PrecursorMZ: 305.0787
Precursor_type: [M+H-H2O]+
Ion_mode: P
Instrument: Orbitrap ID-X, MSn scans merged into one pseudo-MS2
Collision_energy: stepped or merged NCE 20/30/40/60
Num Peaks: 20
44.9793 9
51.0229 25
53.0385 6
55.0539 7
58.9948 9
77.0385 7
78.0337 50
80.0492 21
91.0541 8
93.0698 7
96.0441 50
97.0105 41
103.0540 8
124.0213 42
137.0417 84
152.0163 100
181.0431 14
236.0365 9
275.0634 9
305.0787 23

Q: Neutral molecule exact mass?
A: 322.0810
Q: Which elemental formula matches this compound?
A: C15H18N2O2S2
Q: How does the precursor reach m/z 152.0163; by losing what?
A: C8H11NS
Q: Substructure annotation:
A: amide; alcohol; thioether; pyridine; thiophene
Q: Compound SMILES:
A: CSc1ncccc1C(=O)NCC(C)(O)Cc1ccsc1
Q: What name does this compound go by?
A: N-{2-hydroxy-2-[(thiophen-3-yl)methyl]propyl}-2-(methylsulfanyl)pyridine-3-carboxamide
